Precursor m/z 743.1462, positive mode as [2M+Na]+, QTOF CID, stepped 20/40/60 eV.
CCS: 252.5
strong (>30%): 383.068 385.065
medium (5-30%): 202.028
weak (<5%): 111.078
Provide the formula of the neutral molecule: C17H14ClFN4O2
Functional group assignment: amide; benzene ring; imidazole; aryl fluoride; aryl chloride
Q: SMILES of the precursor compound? Cn1c(NC(=O)CNC(=O)c2ccccc2F)nc2cc(Cl)ccc21
Name: N-(5-chloro-1-methyl-1H-1,3-benzodiazol-2-yl)-2-[(2-fluorophenyl)formamido]acetamide
